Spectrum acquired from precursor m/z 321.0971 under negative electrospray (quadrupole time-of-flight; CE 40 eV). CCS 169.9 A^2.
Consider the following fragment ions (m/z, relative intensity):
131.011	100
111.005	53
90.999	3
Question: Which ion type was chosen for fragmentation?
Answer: [M-H]-
Question: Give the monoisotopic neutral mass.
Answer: 322.1041
Question: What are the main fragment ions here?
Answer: 131.011 C6H2F3-, 111.005 C6HF2-
Question: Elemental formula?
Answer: C15H13F3N4O
Question: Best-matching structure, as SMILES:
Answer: O=C(Nc1cncnc1N1CCCC1)c1ccc(F)c(F)c1F
